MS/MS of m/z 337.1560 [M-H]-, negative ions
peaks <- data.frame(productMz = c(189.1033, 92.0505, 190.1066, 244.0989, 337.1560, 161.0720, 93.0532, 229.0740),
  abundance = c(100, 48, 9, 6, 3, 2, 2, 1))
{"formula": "C20H22N2O3", "smiles": "COc1cccc(CC(=O)N2CCCC2C(=O)Nc2ccccc2)c1", "instrument": "Bruker timsTOF Pro 2", "collision_energy": "stepped 20/40/60 eV", "ccs": "181.7"}
